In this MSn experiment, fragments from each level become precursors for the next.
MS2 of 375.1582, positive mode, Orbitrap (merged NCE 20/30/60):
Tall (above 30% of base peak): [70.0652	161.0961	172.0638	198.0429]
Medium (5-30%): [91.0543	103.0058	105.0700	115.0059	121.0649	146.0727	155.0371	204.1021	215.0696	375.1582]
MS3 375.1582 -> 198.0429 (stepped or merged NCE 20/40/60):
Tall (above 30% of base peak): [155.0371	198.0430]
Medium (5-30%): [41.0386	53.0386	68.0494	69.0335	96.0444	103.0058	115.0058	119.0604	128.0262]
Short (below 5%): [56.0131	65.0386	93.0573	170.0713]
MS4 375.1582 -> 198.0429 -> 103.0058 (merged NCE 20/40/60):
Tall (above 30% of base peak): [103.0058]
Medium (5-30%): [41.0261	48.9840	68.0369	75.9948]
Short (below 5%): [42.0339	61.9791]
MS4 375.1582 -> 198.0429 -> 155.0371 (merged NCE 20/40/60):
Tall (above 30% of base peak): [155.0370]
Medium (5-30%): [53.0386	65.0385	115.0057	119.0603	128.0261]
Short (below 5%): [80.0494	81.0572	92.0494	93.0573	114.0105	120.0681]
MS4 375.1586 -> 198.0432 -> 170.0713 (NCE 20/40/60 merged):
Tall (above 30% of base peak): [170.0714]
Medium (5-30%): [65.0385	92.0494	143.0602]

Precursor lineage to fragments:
C19H24ClN4O2+ -(C11H15NO)-> C8H9ClN3O+ -(C5H5NO)-> C3H4ClN2+
C19H24ClN4O2+ -(C11H15NO)-> C8H9ClN3O+ -(CHNO)-> C7H8ClN2+
Name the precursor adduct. [M+H]+. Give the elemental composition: C19H23ClN4O2. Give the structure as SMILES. COc1ccccc1C1(CNC(=O)N2CCC(n3cc(Cl)cn3)C2)CC1.
